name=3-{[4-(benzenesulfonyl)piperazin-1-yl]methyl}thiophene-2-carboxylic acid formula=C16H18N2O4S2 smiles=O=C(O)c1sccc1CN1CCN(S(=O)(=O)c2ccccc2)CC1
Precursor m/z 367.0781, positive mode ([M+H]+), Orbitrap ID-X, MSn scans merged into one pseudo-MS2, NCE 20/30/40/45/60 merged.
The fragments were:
strong (>30%): 141.0003 [C6H5O2S+] 85.0105 [C4H5S+] 367.0773 [C16H19N2O4S2+]
medium (5-30%): 44.9794 184.0426 [C8H10NO2S+] 166.0321 [C8H8NOS+] 83.0601 [C4H7N2+] 138.9848 [C6H3O2S+] 97.0106 [C5H5S+] 125.0054 [C6H5OS+]
weak (<5%): 227.0849 [C10H15N2O2S+] 113.0054 [C5H5OS+] 85.0759 [C4H9N2+] 53.0386 [C4H5+] 109.0106 [C6H5S+]
